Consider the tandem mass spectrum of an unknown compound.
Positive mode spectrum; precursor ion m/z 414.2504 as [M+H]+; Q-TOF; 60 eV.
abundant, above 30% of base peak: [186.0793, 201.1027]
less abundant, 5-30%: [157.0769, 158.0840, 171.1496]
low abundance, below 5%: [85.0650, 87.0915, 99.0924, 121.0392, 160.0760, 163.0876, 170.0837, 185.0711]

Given [M+H]+, one obtains M = 414.2504 - 1.0073 = 413.2431 Da.
Accurate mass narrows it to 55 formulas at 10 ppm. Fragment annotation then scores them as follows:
C22H31N5O3 +1.0 ppm, 100%
C20H33F2N5S +1.6 ppm, 98%
C16H32N9O2P +3.5 ppm, 98%
C20H28FN9 -5.0 ppm, 99%
Annotation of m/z 163.0876 as C9H11N2O+ requires C22H31N5O3; C20H28FN9 cannot supply it.
Fragment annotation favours C22H31N5O3, with a +1.0 ppm error and RDBE of 10.
Major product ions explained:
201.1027 C12H13N2O+, loss of C10H19N3O2
185.0711 C11H9N2O+, loss of C11H23N3O2
171.1496 C9H19N2O+, loss of C13H13N3O2
158.0840 C10H10N2+, loss of C12H22N3O3
157.0769 C10H9N2+, loss of C12H23N3O3
85.0650 C5H9O+, loss of C17H23N5O2
Bond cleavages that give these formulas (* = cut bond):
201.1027 *C(c1cccc(OC)c1)c1nccn1C
171.1496 *N1CCN(CC2CCCO2)CC1
85.0650 *CC1CCCO1
Answer: N-[(3-methoxyphenyl)(1-methyl-1H-imidazol-2-yl)methyl]-4-[(oxolan-2-yl)methyl]piperazine-1-carboxamide; C22H31N5O3; COc1cccc(C(NC(=O)N2CCN(CC3CCCO3)CC2)c2nccn2C)c1
